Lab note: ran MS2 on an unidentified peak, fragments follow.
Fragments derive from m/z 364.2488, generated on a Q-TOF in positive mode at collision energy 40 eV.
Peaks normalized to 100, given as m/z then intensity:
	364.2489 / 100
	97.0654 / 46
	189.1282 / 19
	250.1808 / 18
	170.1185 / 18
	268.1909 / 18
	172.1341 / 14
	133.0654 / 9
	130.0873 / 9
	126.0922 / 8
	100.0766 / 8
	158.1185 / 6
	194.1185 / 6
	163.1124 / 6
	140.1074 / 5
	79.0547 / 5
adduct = [M+H]+
formula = C21H33NO4
smiles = CC(C)(C)c1ccc(OCC(O)CN2CCOC3(CCOCC3)C2)cc1
